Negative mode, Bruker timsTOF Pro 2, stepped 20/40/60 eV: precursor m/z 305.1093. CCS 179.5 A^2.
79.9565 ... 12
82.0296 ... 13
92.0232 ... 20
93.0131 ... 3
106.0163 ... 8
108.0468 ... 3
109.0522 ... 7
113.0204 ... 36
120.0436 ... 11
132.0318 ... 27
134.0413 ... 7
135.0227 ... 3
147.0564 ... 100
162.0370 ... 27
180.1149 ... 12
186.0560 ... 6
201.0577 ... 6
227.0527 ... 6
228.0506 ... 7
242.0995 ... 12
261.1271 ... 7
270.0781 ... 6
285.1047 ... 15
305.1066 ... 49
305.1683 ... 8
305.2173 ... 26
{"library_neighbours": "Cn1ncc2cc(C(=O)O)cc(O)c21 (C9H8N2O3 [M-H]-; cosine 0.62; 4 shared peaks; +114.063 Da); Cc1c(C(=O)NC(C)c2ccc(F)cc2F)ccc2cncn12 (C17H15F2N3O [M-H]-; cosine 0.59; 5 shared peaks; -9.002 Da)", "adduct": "[M-H]-", "neutral_mass": "306.1180", "formula": "C16H16F2N2O2", "smiles": "Cc1onc(C2CC2)c1C(=O)NC(C)c1ccc(F)cc1F", "name": "3-cyclopropyl-N-[(1S)-1-(2,4-difluorophenyl)ethyl]-5-methyl-1,2-oxazole-4-carboxamide"}
